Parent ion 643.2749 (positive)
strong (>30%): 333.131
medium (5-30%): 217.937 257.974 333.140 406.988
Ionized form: [2M+Na]+
What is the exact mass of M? 310.1430
Neutral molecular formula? C17H18N4O2
Instrument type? Bruker timsTOF Pro 2
Energy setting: stepped 20/40 eV
Collision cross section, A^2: 258.1
